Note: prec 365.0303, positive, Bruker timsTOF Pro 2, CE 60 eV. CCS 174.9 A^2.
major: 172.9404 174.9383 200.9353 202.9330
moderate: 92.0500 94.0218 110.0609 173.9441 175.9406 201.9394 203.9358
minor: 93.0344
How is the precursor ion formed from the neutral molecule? [M+H]+. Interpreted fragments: 200.9353 C7H3BrFO+, 172.9404 C6H3BrF+, 94.0218 C6H3F+. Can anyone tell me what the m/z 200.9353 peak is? C7H3BrFO+. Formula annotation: C16H14BrFN2O2. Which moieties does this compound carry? amide; benzene ring; aryl fluoride; aryl bromide. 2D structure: CCC(=O)Nc1cccc(NC(=O)c2ccc(F)cc2Br)c1.
